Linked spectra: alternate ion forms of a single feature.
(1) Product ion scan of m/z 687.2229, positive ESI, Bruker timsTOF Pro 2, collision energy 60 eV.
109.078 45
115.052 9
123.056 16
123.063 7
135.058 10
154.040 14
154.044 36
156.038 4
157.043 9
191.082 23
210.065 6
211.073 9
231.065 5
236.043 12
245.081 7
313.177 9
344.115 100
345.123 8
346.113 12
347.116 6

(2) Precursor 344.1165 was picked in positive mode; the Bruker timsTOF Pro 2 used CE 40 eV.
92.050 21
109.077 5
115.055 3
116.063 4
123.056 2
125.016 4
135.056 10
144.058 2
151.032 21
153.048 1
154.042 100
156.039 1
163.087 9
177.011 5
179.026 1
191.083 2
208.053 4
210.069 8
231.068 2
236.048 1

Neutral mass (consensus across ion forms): 343.1078 from 687.2229 as [2M+H]+, 343.1092 from 344.1165 as [M+H]+
Predicted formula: C18H18ClN3O2
Which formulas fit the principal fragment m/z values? from the [M+H]+ precursor, 163.087 C9H11N2O+; 154.042 C8H9ClN+; 151.032 C9H8Cl+; 135.056 C7H7N2O+; 92.050 C6H6N+
Annotated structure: CN1C(=O)CC(C(=O)NCc2cccnc2)C1c1cccc(Cl)c1
